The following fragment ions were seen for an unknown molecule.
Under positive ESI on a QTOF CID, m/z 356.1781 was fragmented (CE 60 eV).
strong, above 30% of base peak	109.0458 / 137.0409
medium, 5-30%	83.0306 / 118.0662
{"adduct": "[M+H]+", "formula": "C20H22FN3O2", "smiles": "CCN1C(=O)CC(CNC(=O)c2ccc(F)cc2C)C1c1cccnc1", "name": "N-{[(2R,3S)-1-ethyl-5-oxo-2-(pyridin-3-yl)pyrrolidin-3-yl]methyl}-4-fluoro-2-methylbenzamide"}
